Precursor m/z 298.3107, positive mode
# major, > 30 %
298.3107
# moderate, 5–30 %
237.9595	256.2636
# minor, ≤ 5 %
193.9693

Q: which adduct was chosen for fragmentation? [M+H]+. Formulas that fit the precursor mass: C19H39NO (+0.9 ppm). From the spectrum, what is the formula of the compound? C19H39NO. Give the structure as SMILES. CCCCCCCCCCCCCCCC(=O)NC(C)C. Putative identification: Palmitoylisopropylamide. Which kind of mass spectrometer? Orbitrap ID-X. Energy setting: NCE 20%.
